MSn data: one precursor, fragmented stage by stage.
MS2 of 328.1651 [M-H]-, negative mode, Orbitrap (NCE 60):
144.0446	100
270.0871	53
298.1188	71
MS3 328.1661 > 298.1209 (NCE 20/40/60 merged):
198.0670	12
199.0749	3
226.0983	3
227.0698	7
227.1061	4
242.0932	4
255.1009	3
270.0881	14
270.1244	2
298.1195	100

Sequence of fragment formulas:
C18H22N3O3- -(C2H6)-> C16H16N3O3-
- Chemical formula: C18H23N3O3
- Putative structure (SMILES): COc1cc(Nc2cc(C3CCC3)nc(C)n2)cc(OC)c1OC
